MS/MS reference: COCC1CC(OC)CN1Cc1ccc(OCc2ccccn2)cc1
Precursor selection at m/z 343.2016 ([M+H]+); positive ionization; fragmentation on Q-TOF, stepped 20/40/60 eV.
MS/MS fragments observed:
65.0392 / 5 | 92.0498 / 91 | 117.0575 / 2 | 170.0970 / 3 | 183.0681 / 2 | 198.0918 / 100 | 343.2023 / 6
